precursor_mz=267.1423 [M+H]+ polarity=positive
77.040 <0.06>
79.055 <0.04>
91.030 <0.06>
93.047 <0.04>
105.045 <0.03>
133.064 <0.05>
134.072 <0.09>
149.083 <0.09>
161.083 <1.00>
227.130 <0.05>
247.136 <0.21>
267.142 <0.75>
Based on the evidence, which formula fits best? C13H16F2N4
Substructures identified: nitrile
Inferred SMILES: Cc1nnc(NCC2CCCC2(F)F)c(C#N)c1C
Which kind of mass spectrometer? Bruker timsTOF Pro 2
Collision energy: 20/40/60 eV combined
Collision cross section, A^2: 158.9
